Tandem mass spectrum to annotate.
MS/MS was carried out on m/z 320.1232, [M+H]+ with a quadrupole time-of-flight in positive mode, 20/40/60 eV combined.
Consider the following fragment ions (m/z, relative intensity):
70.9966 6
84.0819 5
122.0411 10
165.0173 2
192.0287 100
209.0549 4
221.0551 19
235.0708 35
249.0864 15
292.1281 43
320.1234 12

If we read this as [M+H]+, the neutral should be 320.1232 - 1.0073 = 319.1159 Da.
Formula: C16H18FN3OS, +1.4 ppm, RDBE 9 (one of 49 candidates at 10 ppm).
What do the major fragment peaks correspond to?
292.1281 C15H19FN3S+, loss of carbon monoxide (CO)
249.0864 C13H14FN2S+, loss of C3H5NO
235.0708 C12H12FN2S+, loss of C4H7NO
221.0551 C11H10FN2S+, loss of C5H9NO
209.0549 C10H10FN2S+, loss of C6H9NO
192.0287 C10H7FNS+, loss of C6H12N2O
84.0819 C5H10N+, loss of C11H9FN2OS
Cleavage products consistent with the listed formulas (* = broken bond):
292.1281 *NCCCN(Cc1csc(-c2ccc(F)cc2)n1)C(*)C
221.0551 *CN(*)Cc1csc(-c2ccc(F)cc2)n1
209.0549 *N(*)Cc1csc(-c2ccc(F)cc2)n1
192.0287 *Cc1csc(-c2ccc(F)cc2)n1
Record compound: 4-{[2-(4-fluorophenyl)-1,3-thiazol-4-yl]methyl}-3-methyl-1,4-diazepan-2-one [C16H18FN3OS] CC1C(=O)NCCCN1Cc1csc(-c2ccc(F)cc2)n1
